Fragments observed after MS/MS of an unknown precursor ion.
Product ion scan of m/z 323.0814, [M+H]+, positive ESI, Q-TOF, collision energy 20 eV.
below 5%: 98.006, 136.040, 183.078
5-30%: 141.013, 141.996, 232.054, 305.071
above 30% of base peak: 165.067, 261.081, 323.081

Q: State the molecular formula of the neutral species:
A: C13H14N4O4S
Q: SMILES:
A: Cc1nn(C)c(=O)c(C(=O)NCc2nc(C(=O)O)cs2)c1C
